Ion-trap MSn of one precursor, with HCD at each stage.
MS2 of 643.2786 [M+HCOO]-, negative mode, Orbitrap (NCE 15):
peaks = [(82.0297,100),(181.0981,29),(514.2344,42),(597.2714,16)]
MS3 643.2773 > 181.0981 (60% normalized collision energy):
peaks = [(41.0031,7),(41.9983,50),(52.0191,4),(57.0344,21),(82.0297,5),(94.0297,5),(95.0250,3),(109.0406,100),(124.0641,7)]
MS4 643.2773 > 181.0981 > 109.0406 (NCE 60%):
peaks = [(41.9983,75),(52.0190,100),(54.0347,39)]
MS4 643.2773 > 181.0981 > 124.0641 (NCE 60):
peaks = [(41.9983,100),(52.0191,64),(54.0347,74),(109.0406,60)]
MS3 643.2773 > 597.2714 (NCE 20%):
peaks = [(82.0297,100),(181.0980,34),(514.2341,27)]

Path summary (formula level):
C32H40FN4O9- -(C23H27FN2O7)-> C9H13N2O2- -(C4H8O)-> C5H5N2O-
C32H40FN4O9- -(C23H27FN2O7)-> C9H13N2O2- -(C3H5O)-> C6H8N2O-
C32H40FN4O9- -(CH2O2)-> C31H38FN4O7-
What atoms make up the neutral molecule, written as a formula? C31H39FN4O7
Compound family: Carboxylic acids and derivatives / Carboxylic acid derivatives
SMILES: CCOC(=O)C=CC(CC1CCNC1=O)NC(=O)C(CC(=O)C(NC(=O)c1cc(C)on1)C(C)C)Cc1ccc(F)cc1
Name: Rupintrivir
